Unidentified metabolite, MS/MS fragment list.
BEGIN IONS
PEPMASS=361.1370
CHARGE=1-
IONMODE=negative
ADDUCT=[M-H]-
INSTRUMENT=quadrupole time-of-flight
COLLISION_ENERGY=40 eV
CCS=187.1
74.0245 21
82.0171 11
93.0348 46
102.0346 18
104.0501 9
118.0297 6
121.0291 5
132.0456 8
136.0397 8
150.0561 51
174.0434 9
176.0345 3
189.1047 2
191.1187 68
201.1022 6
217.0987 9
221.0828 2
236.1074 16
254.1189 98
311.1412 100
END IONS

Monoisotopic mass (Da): 362.1442
Composition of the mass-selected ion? C19H19F2N2O3-
Determine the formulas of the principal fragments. 311.1412 C18H19N2O3-, 191.1187 C11H15N2O-, 150.0561 C8H8NO2-
Formula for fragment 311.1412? C18H19N2O3-
Which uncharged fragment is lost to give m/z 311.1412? CF2
Based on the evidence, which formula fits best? C19H20F2N2O3
Total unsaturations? 10
Notes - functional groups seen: amide, benzene ring
Structure, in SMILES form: FC(F)Oc1ccccc1C(=O)NCC(=O)NCc1ccc(CC)cc1
